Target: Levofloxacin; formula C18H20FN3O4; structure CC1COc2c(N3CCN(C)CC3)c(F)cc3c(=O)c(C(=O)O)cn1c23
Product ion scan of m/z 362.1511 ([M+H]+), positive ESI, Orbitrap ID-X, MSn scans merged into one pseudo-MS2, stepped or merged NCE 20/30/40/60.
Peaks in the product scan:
s (> 30 %):
261.1029 [C14H14FN2O2+] / 318.1610 [C17H21FN3O2+] / 362.1506 [C18H21FN3O4+]
m (5–30 %):
58.0650 [C3H8N+] / 150.0348 / 179.0376 [C9H6FNO2+] / 219.0563 [C11H8FN2O2+] / 221.0719 [C11H10FN2O2+]
